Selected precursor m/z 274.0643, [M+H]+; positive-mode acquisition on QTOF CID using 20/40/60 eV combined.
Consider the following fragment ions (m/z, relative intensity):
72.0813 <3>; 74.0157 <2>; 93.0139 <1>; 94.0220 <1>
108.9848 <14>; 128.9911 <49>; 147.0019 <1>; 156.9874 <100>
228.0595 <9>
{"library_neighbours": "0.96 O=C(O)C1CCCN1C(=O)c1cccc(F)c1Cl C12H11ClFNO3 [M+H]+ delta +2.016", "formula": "C12H13ClFNO3", "precursor_ion": "C12H14ClFNO3+", "fragments": "228.0595 C11H12ClFNO+, 156.9874 C7H3ClFO+, 128.9911 C6H3ClF+, 72.0813 C4H10N+", "smiles": "CCC(C(=O)O)N(C)C(=O)c1ccc(Cl)c(F)c1", "name": "2-[1-(4-chloro-3-fluorophenyl)-N-methylformamido]butanoic acid"}
